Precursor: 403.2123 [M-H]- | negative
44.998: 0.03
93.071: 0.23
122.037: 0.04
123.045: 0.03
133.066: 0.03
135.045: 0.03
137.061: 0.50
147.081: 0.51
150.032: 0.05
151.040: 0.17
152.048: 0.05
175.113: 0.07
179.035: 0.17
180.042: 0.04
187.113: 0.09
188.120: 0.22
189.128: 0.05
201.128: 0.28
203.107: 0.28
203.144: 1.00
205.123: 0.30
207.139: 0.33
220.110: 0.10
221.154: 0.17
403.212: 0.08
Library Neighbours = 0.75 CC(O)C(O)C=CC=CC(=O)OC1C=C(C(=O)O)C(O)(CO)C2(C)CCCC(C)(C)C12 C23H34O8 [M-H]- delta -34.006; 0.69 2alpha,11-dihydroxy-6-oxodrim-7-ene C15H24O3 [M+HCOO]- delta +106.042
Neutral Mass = 404.2199
Formula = C23H32O6
Fragments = 203.144 C14H19O-, 147.081 C10H11O-, 137.061 C8H9O2-
Np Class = Terpenoids / Sesquiterpenoids / Drimane sesquiterpenoids
Groups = carboxylic acid; ester; alcohol
Name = Ustusoic acid A
Smiles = CC=CC=CC=CC(=O)OC1C=C(CO)C(O)(C(=O)O)C2(C)CCCC(C)(C)C12
Reported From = Aspergillus ustus
Instrument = Orbitrap ID-X
Collision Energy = NCE 60%
